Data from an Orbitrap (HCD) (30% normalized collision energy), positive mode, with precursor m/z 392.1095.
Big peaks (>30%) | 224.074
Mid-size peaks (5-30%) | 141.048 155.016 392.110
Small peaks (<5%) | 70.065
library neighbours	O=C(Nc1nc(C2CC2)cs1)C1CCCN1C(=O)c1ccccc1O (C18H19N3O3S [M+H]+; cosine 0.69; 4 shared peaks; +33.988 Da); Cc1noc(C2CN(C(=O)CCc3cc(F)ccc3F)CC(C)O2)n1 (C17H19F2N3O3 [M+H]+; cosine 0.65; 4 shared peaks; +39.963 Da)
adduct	[M+H]+
formula	C18H21N3O3S2
fragments	224.074 C11H14NO2S+, 155.016 C7H7O2S+, 141.048 C6H9N2S+, 70.065 C4H8N+
smiles	Cc1ccc(S(=O)(=O)N2CCCC2C(=O)Nc2nc3c(s2)CCC3)cc1
